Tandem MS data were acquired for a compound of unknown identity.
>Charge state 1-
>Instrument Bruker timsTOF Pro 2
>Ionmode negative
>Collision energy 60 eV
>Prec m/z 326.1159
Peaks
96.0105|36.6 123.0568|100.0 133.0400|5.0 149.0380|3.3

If [M-H]- is correct, the neutral compound is 326.1159 + 1.0073 = 327.1232 Da.
How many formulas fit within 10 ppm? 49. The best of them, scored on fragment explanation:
C14H18FN3O5 +0.4 ppm, 100%
C15H22NO5P -1.2 ppm, 100%
C16H22ClNO4 -1.7 ppm, 100%
C17H17N3O4 +3.9 ppm, 100%
Parsimony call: C17H17N3O4 (+3.9 ppm, RDBE 11) beats C14H18FN3O5, which covers the fragments equally but needs more heteroatom kinds.
Here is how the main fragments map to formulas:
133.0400 C7H5N2O-, loss of C10H11NO3
123.0568 C6H7N2O-, loss of C11H9NO3
96.0105 C4H2NO2-, loss of C13H14N2O2
Which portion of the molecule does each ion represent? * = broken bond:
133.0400 *C(=O)Nc1nc(C)ccc1*
123.0568 *Nc1nc(C)ccc1O
Answer: C17H17N3O4, Cc1ccc(O)c(NC(=O)CN2C(=O)C3C4C=CC(C4)C3C2=O)n1
